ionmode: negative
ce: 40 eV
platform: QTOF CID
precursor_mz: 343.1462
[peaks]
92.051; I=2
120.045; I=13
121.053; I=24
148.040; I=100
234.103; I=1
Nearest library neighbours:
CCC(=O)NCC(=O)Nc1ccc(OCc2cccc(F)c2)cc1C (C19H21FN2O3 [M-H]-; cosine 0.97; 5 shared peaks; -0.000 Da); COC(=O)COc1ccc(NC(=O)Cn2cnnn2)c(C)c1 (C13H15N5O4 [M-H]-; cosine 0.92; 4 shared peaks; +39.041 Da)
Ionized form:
[M-H]-
Q: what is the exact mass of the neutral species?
344.1536
Formula:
C19H21FN2O3
Structure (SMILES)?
CC(=O)NC(C)C(=O)Nc1ccc(OCc2cccc(F)c2)cc1C
